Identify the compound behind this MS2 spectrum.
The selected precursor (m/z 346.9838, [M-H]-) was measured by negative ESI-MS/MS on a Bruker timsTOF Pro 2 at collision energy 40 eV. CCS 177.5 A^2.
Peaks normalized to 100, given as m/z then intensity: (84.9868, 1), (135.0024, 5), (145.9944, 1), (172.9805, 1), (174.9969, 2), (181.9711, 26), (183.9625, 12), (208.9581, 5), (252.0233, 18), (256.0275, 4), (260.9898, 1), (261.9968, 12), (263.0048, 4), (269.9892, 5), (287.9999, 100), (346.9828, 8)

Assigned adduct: [M-H]-. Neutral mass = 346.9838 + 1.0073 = 347.9911 Da.
Considering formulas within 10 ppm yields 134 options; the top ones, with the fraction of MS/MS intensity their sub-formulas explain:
C9H6F2N6O3S2 0.0 ppm, 100%
C14H9ClN4OS2 +1.3 ppm, 100%
C10H10FN4O3PS2 -1.5 ppm, 100%
C13H9N4O2PS2 +1.8 ppm, 100%
C11H10ClFN4O2S2 -2.0 ppm, 100%
Peak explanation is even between C14H9ClN4OS2 and C9H6F2N6O3S2. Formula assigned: C14H9ClN4OS2 (+1.3 ppm, RDBE 12).
Proposed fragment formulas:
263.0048 C12H8ClN2OS-, loss of C2N2S
261.9968 C12H7ClN2OS-, loss of C2HN2S
183.9625 C7H3ClNOS-, loss of C7H5N3S
Annotated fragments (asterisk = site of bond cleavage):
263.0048 *Sc1ccc(NC(=O)c2ccncc2)cc1Cl
261.9968 *Sc1ccc(NC(=O)c2ccncc2)cc1Cl
183.9625 *Sc1ccc(NC(*)=O)cc1Cl
Compound: O=C(Nc1ccc(Sc2nncs2)c(Cl)c1)c1ccncc1; Formula: C14H9ClN4OS2
